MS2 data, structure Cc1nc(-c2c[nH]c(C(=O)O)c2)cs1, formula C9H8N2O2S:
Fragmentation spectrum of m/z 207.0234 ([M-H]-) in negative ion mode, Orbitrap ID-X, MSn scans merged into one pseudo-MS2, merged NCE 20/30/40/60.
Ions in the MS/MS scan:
<pre>
81.976   25
90.035   6
94.983   15
94.996   11
120.999   23
122.007   100
163.033   52
207.022   13
</pre>
